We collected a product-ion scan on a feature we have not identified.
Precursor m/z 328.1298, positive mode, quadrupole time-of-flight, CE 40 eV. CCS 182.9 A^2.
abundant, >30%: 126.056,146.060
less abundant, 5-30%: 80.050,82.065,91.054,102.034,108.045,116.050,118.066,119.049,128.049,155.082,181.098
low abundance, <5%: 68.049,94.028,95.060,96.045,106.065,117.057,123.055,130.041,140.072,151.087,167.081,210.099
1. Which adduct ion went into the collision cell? [M+H]+
2. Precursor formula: C17H18N3O4+
3. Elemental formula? C17H17N3O4
4. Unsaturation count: 11
5. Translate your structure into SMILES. CC(Oc1ccc(C#N)cc1)C(=O)N1CC(c2cc(CO)on2)C1
